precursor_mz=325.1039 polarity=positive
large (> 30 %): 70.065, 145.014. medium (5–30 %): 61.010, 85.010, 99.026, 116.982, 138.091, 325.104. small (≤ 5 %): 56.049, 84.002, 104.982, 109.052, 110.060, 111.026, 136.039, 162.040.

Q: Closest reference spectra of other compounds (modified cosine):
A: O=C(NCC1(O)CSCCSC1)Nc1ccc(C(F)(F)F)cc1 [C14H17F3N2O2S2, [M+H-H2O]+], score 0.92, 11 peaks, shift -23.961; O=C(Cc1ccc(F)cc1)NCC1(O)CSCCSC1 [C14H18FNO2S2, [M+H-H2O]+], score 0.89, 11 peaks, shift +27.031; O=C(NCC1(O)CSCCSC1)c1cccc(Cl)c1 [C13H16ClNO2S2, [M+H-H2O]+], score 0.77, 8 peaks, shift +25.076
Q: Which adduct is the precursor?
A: [M+H-H2O]+
Q: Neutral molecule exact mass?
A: 342.1072
Q: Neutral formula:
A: C15H22N2O3S2
Q: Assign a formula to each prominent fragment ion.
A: 162.040 C6H12NS2+, 145.014 C6H9S2+, 138.091 C8H12NO+, 116.982 C4H5S2+, 99.026 C5H7S+, 85.010 C4H5S+, 70.065 C4H8N+, 61.010 C2H5S+
Q: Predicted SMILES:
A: CCOc1ccccc1NC(=O)NCC1(O)CSCCSC1
Q: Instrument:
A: Orbitrap ID-X
Q: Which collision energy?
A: merged NCE 20/30/60
